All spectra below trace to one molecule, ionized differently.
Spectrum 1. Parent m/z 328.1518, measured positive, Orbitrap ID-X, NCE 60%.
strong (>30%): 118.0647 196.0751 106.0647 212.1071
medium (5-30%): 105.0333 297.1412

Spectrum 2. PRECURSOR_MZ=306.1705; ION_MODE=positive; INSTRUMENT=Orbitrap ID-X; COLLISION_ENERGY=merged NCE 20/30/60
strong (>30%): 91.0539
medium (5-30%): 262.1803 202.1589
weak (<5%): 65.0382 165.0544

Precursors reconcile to 305.1626 from 328.1518 as [M+Na]+; 305.1632 from 306.1705 as [M+H]+.
Q: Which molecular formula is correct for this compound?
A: C17H23NO4
Q: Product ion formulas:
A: from the [M+H]+ precursor, 262.1803 C16H24NO2+, 202.1589 C14H20N+, 91.0539 C7H7+, 65.0382 C5H5+
Q: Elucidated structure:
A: COC(=O)C(NC(=O)OCc1ccccc1)C1CCCCC1
